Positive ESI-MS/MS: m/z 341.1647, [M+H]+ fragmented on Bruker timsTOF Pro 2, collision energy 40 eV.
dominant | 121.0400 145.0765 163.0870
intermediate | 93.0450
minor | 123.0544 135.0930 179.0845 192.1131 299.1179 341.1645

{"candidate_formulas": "C16H30Cl2O3 (+0.7 ppm), C15H24N4O3S (+1.5 ppm), C21H25O2P (-5.3 ppm), C17H25ClN2O3 (+6.0 ppm); 46 CHNOPSFCl formulas within 10 ppm", "formula": "C15H24N4O3S", "fragments": "163.0870 C9H11N2O+; 145.0765 C9H9N2+; 123.0544 C6H7N2O+; 121.0400 C6H5N2O+; 93.0450 C5H5N2+", "smiles": "CC(C)Nc1ncccc1C(=O)N1CCN(S(C)(=O)=O)C(C)C1", "name": "3-[(3S)-4-methanesulfonyl-3-methylpiperazine-1-carbonyl]-N-(propan-2-yl)pyridin-2-amine"}
